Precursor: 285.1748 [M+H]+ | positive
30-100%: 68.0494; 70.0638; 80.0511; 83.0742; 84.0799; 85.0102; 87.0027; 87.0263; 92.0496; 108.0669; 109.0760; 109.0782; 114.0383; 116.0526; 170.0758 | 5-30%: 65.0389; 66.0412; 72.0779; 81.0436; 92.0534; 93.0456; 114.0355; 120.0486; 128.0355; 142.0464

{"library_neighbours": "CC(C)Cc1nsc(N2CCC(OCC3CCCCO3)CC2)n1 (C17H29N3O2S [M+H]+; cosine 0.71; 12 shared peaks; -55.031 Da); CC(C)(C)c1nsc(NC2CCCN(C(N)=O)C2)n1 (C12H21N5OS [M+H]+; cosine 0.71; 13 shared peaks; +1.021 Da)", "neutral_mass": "284.1671", "candidate_formulas": "C13H24N4OS (+1.6 ppm), C8H19F3N8 (-3.4 ppm), C13H21FN4O2 (+9.4 ppm); 12 CHNOPSFCl formulas within 10 ppm", "formula": "C13H24N4OS", "precursor_ion": "C13H25N4OS+", "fragments": "108.0669 C6H8N2+, 92.0496 C6H6N+, 87.0027 C2H3N2S+", "diagnostic_ions": "84.0799 = tetrahydropyridinium (piperidine type)", "smiles": "CC(C)(C)c1nsc(N2CCC(NCCO)CC2)n1", "instrument": "Bruker timsTOF Pro 2", "collision_energy": "60 eV", "ccs": "169.5"}
